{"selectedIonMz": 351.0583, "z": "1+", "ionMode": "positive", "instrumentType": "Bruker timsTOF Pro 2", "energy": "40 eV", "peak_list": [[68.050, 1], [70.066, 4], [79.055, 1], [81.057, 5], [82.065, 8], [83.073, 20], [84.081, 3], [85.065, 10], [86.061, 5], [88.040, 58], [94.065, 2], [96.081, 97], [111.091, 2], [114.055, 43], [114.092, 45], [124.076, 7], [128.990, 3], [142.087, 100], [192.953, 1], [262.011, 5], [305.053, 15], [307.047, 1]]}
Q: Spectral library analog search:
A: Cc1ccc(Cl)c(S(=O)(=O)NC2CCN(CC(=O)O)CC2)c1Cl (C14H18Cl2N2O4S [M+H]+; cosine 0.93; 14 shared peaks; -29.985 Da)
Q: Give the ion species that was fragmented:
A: [M+H]+
Q: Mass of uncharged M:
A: 350.0503
Q: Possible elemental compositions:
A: C13H16ClFN2O4S (+2.0 ppm), C14H9ClF2N6O (+4.5 ppm), C11H13ClF2N6OS (-5.1 ppm); 137 CHNOPSFCl formulas within 10 ppm
Q: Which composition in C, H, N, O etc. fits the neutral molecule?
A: C13H16ClFN2O4S
Q: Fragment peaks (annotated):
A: 142.087 C7H12NO2+; 96.081 C6H10N+; 88.040 C3H6NO2+
Q: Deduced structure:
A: O=C(O)CN1CCC(NS(=O)(=O)c2cc(F)cc(Cl)c2)CC1
